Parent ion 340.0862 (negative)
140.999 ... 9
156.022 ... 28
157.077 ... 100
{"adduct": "[M-H]-", "neutral_mass": "341.0931", "formula": "C18H16ClN3O2", "fragments": "157.077 C10H9N2-; 156.022 C7H7ClNO-", "smiles": "COc1ccc(Cl)cc1NC(=O)Nc1cc(C)nc2ccccc12", "instrument": "Orbitrap ID-X", "collision_energy": "NCE 20"}
